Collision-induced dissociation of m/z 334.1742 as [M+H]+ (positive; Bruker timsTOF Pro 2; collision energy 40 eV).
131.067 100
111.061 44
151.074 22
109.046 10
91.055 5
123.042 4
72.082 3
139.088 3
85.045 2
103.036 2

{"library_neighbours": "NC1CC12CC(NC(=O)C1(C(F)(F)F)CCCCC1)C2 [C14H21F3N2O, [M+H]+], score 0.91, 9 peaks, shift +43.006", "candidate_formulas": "C8H22F3N9S (-0.5 ppm), C15H22F3N3O2 (+1.5 ppm), C18H24FN3S (-1.7 ppm), C13H27F3NO3P (-3.4 ppm); 34 CHNOPSFCl formulas within 10 ppm", "formula": "C15H22F3N3O2", "smiles": "C1C(C(=O)NC(c2nc(C)no2)C(C)C)CCCC1C(F)(F)F", "name": "N-[2-methyl-1-(3-methyl-1,2,4-oxadiazol-5-yl)propyl]-3-(trifluoromethyl)cyclohexane-1-carboxamide"}
